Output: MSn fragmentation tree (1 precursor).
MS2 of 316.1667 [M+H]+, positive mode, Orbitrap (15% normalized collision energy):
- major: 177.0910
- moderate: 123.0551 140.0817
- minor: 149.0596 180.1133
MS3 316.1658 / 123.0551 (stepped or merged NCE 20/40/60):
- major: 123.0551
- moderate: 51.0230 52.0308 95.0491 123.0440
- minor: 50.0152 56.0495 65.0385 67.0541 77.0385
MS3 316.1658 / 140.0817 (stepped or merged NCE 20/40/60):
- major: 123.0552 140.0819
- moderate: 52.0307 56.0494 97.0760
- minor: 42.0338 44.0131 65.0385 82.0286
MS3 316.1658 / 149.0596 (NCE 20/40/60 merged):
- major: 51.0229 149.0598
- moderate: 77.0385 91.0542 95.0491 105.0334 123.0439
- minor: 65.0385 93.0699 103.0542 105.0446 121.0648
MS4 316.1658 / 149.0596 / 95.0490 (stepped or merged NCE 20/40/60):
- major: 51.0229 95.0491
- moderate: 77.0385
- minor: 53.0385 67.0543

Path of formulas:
C17H22N3O3+, minus C11H15NO2 gives C6H7N2O+
C17H22N3O3+, minus C11H12O2 gives C6H10N3O+
C17H22N3O3+, minus C8H13N3O gives C9H9O2+, minus C3H2O gives C6H7O+
What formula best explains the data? C17H21N3O3
Which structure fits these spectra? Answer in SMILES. CCC(NC(=O)c1cnn(C)c1C)c1ccc2c(c1)OCCO2
